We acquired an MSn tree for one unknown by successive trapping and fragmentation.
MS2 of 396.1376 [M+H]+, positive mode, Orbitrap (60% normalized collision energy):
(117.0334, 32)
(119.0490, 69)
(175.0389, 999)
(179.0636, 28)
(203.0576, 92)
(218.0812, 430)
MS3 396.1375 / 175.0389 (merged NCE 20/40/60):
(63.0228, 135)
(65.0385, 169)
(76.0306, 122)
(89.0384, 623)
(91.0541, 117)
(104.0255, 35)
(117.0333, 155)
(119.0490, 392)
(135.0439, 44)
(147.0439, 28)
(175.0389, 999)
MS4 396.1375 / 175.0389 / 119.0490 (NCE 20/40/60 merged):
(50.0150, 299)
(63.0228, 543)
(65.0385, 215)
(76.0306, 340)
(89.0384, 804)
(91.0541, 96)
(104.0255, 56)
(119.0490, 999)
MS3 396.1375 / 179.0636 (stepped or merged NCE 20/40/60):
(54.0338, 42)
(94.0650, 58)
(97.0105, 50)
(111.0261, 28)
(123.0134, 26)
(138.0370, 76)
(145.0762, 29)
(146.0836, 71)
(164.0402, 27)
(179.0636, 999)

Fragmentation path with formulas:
C21H22N3O3S+, minus C11H15N3S gives C10H7O3+, minus C2O2 gives C8H7O+
C21H22N3O3S+, minus C12H11NO3 gives C9H11N2S+
Give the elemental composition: C21H21N3O3S
What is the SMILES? c1(C)nn(CCNC(=O)c2cc3cccc(OC)c3o2)c(C)c1-c1ccsc1
